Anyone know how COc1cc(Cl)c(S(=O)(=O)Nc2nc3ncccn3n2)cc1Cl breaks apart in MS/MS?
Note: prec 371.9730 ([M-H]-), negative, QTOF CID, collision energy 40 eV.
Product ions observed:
tall (above 30% of base peak): m/z 119.0363
medium (5-30%): m/z 292.9889; 258.0184; 257.0107; 199.9548; 134.0474; 92.0252
short (below 5%): m/z 252.9809; 175.9433
Collision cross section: 178.9
